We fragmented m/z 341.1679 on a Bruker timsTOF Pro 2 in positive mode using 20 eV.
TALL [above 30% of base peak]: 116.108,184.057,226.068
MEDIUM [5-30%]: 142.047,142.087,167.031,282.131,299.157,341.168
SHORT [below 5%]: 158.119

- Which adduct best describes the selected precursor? [M+H]+
- Give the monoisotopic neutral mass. 340.1598
- State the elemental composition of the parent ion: C17H23F2N2O3+
- Can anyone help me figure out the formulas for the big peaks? 226.068 C11H10F2NO2+, 184.057 C9H8F2NO+, 167.031 C9H5F2O+, 142.047 C7H6F2N+, 116.108 C6H14NO+
- What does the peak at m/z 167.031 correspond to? C9H5F2O+
- Which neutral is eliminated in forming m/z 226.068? C6H13NO
- Which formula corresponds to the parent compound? C17H22F2N2O3
- In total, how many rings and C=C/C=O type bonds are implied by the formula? 7
- Moieties: amide; benzene ring; morpholine; aryl fluoride
- Record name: N-[1-(2,6-difluorophenyl)-3-(2-ethylmorpholin-4-yl)-3-oxopropyl]acetamide
- Which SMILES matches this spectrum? CCC1CN(C(=O)CC(NC(C)=O)c2c(F)cccc2F)CCO1
